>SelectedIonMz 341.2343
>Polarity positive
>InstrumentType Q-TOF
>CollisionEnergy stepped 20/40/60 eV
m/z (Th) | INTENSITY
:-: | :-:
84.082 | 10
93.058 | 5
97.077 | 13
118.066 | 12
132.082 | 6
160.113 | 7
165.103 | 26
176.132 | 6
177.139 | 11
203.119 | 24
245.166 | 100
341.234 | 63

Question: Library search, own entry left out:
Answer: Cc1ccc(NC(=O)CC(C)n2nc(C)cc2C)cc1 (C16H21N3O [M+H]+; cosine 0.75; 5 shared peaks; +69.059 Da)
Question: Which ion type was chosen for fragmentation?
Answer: [M+H]+
Question: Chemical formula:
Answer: C20H28N4O
Question: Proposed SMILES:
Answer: Cc1cc(C)n(C(C)CC(=O)N2CCCCCC2c2ccncc2)n1
